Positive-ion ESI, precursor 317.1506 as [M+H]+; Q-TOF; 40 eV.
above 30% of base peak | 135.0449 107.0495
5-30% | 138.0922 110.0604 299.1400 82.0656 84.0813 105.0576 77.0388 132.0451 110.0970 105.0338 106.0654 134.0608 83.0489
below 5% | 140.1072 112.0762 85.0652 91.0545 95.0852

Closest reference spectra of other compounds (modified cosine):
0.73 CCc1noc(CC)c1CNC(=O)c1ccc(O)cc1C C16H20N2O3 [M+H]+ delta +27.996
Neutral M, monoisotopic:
316.1423
Formulas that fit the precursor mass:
C14H21FN2O5 (-0.4 ppm), C13H27F2O2PS (-1.3 ppm), C17H20N2O4 (+3.2 ppm), C11H22F2N2O6 (-4.0 ppm), C17H20F4O (-5.4 ppm); 46 CHNOPSFCl formulas within 10 ppm
Empirical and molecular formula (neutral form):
C17H20N2O4
Formula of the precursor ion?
C17H21N2O4+
Give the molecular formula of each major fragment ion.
138.0922 C8H12NO+, 135.0449 C8H7O2+, 107.0495 C7H7O+
Please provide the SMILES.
c1(CC)onc(CC)c1CC(=O)NCc1ccc(C(=O)O)cc1
